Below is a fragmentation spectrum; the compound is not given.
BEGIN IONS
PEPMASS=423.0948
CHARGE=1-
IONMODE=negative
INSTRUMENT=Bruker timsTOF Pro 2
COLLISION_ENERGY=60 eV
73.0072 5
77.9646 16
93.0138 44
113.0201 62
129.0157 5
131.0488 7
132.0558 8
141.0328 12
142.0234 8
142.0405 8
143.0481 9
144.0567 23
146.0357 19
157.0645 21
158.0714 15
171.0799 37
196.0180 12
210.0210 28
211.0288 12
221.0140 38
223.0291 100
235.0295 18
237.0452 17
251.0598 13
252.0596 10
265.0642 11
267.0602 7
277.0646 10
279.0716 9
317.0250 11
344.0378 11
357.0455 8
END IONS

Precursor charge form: [M-H]-. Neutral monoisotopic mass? 424.1017. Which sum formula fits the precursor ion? C18H17F2N4O4S-. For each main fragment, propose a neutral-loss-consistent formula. 237.0452 C9H9N4O2S-, 235.0295 C9H7N4O2S-, 223.0291 C8H7N4O2S-, 221.0140 C8H5N4O2S-, 144.0567 C8H6N3-, 113.0201 C6H3F2-, 93.0138 C6H2F-, 77.9646 NO2S-. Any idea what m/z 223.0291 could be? C8H7N4O2S-. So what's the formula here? C18H18F2N4O4S. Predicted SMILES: COc1cc(F)cc(F)c1C1CN(c2nc3cc(S(N)(=O)=O)ccc3[nH]2)CCO1.
